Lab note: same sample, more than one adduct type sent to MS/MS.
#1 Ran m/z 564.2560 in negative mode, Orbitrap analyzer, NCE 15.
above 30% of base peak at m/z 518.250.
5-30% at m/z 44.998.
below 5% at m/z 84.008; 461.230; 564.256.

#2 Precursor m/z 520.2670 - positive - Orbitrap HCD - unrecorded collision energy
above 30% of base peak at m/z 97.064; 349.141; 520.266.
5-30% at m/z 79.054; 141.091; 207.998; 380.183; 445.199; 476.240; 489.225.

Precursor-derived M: 519.2578 from 564.2560 as [M+HCOO]-; 519.2597 from 520.2670 as [M+H]+.
{"formula": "C27H33N7O4", "fragments": "from the [M+H]+ precursor, 380.183 C19H22N7O2+; 349.141 C18H17N6O2+; 141.091 C8H13O2+; 97.064 C6H9O+; 79.054 C6H7+", "smiles": "CNC(=O)Nc1ccc(-c2nc(N3CC4CCC(C3)O4)c3cnn(C4CCC5(CC4)OCCO5)c3n2)cc1"}
